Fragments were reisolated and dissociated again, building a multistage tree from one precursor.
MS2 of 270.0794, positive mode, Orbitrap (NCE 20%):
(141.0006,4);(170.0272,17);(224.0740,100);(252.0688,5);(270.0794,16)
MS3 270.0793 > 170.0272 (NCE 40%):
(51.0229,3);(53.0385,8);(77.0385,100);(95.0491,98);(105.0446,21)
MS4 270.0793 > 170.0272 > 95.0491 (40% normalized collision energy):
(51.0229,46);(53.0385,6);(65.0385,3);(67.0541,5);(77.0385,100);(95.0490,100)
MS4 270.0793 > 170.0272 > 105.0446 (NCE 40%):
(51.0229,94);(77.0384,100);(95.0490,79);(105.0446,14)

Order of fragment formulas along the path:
C12H16NO4S+ -(C5H8O2)-> C7H8NO2S+ -(CHNOS)-> C6H7O+
1. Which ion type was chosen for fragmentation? [M+H]+
2. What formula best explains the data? C12H15NO4S
3. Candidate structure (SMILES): O=S(=O)(c1ccccc1)N1CCCC(C(=O)O)C1
4. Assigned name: 1-(phenylsulfonyl)piperidine-3-carboxylic acid
